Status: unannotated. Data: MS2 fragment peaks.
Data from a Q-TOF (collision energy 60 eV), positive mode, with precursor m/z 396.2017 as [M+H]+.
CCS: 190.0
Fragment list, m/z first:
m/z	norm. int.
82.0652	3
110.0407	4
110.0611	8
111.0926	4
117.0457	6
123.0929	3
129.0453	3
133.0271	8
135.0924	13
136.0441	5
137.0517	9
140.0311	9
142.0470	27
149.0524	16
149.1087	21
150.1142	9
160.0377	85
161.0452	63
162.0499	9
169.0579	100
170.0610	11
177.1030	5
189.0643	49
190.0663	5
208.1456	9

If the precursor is [M+H]+, then M = 396.2017 - 1.0073 = 395.1944 Da.
formula_candidates=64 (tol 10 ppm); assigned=C19H24F3N5O; error=+2.9 ppm; rdbe=9
Candidate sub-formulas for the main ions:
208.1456 C11H18N3O+, loss of C8H7F3N2
189.0643 C8H8F3N2+, loss of C11H17N3O
160.0377 C7H5F3N+, loss of C12H20N4O
140.0311 C7H4F2N+, loss of C12H21FN4O
110.0611 C6H8NO+, loss of C13H17F3N4
Explained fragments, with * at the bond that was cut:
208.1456 *C1CC(=O)N(C)C1c1c(C)nn(C)c1C
189.0643 *CNCc1ncccc1C(F)(F)F
160.0377 *Cc1ncccc1C(F)(F)F
110.0611 *CC1CC(=O)N(C)C1*
Answer: C19H24F3N5O, Cc1nn(C)c(C)c1C1C(CNCc2ncccc2C(F)(F)F)CC(=O)N1C
